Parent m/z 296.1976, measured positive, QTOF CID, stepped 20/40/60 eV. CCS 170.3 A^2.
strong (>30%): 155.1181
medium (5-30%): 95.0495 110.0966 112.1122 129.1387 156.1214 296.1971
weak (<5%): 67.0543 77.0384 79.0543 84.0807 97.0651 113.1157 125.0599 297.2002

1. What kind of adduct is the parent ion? [M+H]+
2. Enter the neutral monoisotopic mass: 295.1896
3. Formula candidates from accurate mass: C12H26FN3O4 (-1.4 ppm), C15H25N3O3 (+2.5 ppm), C13H27F2N3S (+3.2 ppm), C14H30ClNO3 (-3.7 ppm), C15H25F4N (-6.7 ppm); 14 CHNOPSFCl formulas within 10 ppm
4. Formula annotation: C15H25N3O3
5. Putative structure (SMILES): C1CCC(CNC(=O)NC(COC)c2ccco2)CN1C
6. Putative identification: 3-[1-(furan-2-yl)-2-methoxyethyl]-1-[(1-methylpiperidin-3-yl)methyl]urea
